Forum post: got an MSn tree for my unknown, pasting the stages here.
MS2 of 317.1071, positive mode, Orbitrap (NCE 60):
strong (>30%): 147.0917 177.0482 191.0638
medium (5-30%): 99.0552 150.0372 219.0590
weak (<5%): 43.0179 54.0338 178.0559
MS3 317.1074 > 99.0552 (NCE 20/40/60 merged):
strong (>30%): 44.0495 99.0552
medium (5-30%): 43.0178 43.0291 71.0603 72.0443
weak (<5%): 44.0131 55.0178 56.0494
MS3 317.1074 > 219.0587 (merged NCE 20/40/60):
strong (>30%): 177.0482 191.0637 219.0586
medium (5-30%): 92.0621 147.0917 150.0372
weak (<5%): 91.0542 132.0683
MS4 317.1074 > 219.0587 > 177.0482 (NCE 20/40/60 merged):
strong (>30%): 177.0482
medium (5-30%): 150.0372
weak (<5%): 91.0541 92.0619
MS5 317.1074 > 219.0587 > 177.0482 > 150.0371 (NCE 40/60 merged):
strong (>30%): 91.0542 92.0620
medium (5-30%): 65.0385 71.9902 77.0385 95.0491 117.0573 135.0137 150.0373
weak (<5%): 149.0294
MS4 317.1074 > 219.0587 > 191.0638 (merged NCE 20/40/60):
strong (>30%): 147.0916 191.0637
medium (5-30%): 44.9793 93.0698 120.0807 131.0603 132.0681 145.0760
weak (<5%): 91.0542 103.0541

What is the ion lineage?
C15H17N4O2S+ -(C11H10N2OS)-> C4H7N2O+
C15H17N4O2S+ -(C4H6N2O)-> C11H11N2OS+ -(C2H2O)-> C9H9N2S+ -(CHN)-> C8H8NS+
C15H17N4O2S+ -(C4H6N2O)-> C11H11N2OS+ -(CO)-> C10H11N2S+
- Ion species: [M+H]+
- What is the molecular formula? C15H16N4O2S
- Structural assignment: Cc1cc(NC(=O)CSc2nc3cc(C)c(C)cc3[nH]2)no1
